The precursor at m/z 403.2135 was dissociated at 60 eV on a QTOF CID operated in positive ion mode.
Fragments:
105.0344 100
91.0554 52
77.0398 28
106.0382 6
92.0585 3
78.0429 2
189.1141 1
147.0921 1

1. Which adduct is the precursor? [M+H]+
2. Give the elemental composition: C24H26N4O2
3. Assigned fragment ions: 105.0344 C7H5O+, 91.0554 C7H7+, 77.0398 C6H5+
4. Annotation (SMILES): CC1(C(=O)Nc2cnn(Cc3ccccc3)c2)CCCN(C(=O)c2ccccc2)C1
